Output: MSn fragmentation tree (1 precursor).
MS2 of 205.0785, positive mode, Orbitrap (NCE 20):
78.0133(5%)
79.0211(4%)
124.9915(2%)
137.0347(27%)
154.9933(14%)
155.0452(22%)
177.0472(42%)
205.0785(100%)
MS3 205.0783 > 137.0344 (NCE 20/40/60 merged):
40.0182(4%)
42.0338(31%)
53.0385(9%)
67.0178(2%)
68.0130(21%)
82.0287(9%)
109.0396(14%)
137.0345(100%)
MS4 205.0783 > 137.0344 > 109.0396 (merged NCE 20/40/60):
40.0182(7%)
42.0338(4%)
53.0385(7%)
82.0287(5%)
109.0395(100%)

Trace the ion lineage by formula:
C8H11F2N2O2+ -(C2H6F2)-> C6H5N2O2+ -(CO)-> C5H5N2O+
Ionization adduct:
[M+H]+
State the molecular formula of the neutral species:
C8H10F2N2O2
Predicted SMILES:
CCn1nc(C)c(C(=O)O)c1C(F)F
